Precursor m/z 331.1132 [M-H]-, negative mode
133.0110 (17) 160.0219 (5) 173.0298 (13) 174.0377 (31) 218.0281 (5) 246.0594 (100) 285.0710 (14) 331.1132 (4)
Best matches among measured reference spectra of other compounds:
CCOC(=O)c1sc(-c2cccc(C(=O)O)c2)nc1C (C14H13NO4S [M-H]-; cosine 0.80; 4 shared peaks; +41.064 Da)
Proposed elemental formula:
C17H20N2O3S
Inferred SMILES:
CCCNC(=O)Nc1cc(-c2ccccc2)sc1C(=O)OCC
Instrument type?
Orbitrap ID-X
Which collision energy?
merged NCE 20/30/60
